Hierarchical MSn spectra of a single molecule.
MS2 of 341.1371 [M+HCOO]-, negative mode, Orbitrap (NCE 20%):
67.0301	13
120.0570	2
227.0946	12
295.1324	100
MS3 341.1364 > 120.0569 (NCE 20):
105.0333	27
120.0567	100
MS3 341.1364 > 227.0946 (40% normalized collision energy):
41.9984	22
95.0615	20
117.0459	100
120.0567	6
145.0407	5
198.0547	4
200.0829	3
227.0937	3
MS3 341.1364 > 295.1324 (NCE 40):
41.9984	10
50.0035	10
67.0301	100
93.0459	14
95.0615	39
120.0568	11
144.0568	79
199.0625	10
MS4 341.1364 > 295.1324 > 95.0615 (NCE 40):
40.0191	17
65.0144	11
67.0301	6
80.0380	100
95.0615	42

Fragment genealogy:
C16H17N6O3- -(C10H11N3O3)-> C6H6N3-
C16H17N6O3- -(C4H6N2O2)-> C12H11N4O-
C16H17N6O3- -(CH2O2)-> C15H15N6O- -(C10H8N4O)-> C5H7N2-
{"formula": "C15H16N6O", "smiles": "CCc1cc(C(=O)NCc2cccnc2-n2ccnc2)n[nH]1"}
